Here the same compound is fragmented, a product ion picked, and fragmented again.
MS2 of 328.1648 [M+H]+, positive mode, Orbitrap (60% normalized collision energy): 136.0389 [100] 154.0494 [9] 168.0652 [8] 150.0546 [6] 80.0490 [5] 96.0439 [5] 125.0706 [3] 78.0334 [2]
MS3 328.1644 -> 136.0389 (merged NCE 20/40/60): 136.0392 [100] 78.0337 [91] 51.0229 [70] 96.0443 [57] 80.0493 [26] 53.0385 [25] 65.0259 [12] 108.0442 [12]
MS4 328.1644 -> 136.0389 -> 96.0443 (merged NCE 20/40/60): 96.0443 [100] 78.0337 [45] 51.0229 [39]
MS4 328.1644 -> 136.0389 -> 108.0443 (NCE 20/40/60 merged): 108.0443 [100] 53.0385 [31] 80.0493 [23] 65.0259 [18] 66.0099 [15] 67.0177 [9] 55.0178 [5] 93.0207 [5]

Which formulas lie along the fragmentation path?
C18H22N3O3+ -(C11H16N2O)-> C7H6NO2+ -(C2O)-> C5H6NO+
C18H22N3O3+ -(C11H16N2O)-> C7H6NO2+ -(CO)-> C6H6NO+
So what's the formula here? C18H21N3O3
Identify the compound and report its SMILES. COc1ncccc1C(=O)N1CCCC(COc2ccncc2)C1
